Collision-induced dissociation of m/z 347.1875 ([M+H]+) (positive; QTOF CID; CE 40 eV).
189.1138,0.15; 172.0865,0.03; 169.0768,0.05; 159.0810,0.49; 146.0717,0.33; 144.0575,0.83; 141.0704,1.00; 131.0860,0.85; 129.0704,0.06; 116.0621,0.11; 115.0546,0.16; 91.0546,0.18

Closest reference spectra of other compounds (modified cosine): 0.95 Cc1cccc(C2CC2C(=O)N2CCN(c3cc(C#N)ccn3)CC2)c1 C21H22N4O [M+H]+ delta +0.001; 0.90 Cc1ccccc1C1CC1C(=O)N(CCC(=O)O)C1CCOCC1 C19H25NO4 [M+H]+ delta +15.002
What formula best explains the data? C21H22N4O
Can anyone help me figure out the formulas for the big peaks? 159.0810 C11H11O+, 146.0717 C8H8N3+, 144.0575 C8H6N3+, 141.0704 C11H9+, 131.0860 C10H11+
Can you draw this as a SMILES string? Cc1ccccc1C1CC1C(=O)N1CCN(c2ccc(C#N)cn2)CC1
What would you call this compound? 6-{4-[2-(2-methylphenyl)cyclopropanecarbonyl]piperazin-1-yl}pyridine-3-carbonitrile
